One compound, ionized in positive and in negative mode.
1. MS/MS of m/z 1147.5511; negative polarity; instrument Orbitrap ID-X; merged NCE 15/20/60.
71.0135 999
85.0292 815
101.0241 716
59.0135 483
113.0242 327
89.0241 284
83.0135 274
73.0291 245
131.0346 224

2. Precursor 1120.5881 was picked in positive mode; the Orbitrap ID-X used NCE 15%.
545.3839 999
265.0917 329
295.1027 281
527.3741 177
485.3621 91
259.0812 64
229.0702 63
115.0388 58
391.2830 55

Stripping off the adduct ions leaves 1102.5529 from 1147.5511 as [M+HCOO]-; 1102.5543 from 1120.5881 as [M+NH4]+.
1. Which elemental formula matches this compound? C54H86O23
2. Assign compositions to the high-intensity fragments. from the [M+NH4]+ precursor, 545.3839 C33H53O6+, 527.3741 C33H51O5+, 485.3621 C31H49O4+, 295.1027 C11H19O9+, 265.0917 C10H17O8+
3. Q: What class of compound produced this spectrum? Prenol lipids / Triterpenoids
4. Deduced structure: C=C(C)C(C)C1OC23CC4(CO2)C(CCC2C5(C)CCC(OC6OCC(O)C(OC7OC(CO)C(O)C(OC8OCC(O)C(O)C8O)C7O)C6OC6OC(CO)C(O)C6O)C(C)(C)C5CCC24C)C3C(C)(O)C1OC(C)=O
